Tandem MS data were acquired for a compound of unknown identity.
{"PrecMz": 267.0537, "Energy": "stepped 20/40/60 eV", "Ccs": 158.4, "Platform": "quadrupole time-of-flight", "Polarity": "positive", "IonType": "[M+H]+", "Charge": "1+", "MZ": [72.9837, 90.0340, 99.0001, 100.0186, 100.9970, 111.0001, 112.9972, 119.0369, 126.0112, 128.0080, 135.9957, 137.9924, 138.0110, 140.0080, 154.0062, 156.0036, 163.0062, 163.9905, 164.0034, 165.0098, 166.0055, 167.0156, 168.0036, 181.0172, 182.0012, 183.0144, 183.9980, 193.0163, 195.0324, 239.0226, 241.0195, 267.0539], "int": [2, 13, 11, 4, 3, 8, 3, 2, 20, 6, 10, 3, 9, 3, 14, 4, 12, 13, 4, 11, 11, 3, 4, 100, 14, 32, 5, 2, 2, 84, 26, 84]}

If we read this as [M+H]+, the neutral should be 267.0537 - 1.0073 = 266.0464 Da.
formula_candidates=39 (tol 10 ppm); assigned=C12H11ClN2O3; error=+2.3 ppm; rdbe=8
Here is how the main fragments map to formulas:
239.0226 C10H8ClN2O3+, loss of ethylene (C2H4)
181.0172 C8H6ClN2O+, loss of C4H6O2
163.9905 C8H3ClNO+, loss of C4H9NO2
163.0062 C8H4ClN2+, loss of C4H8O3
Taken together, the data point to c1cc(Cl)cc2c(=O)n(CC(=O)OCC)cnc12 (C12H11ClN2O3).
